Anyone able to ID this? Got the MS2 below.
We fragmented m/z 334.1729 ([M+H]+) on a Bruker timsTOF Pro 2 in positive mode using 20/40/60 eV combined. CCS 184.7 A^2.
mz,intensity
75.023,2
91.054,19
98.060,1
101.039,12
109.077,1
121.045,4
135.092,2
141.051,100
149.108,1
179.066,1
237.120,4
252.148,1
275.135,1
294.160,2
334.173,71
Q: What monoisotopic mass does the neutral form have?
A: 333.1653
Q: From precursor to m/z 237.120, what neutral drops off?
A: C5H7NO
Q: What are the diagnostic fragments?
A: 91.054 = benzyl/tropylium
Q: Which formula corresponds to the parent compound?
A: C18H21F2N3O
Q: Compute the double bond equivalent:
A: 9
Q: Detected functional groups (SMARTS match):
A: lactam; benzene ring; pyrazole
Q: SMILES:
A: Cc1nn(Cc2cccc(C(F)F)c2)c(C)c1C1CCCC(=O)N1
Q: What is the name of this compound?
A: 6-(1-{[3-(difluoromethyl)phenyl]methyl}-3,5-dimethyl-1H-pyrazol-4-yl)piperidin-2-one
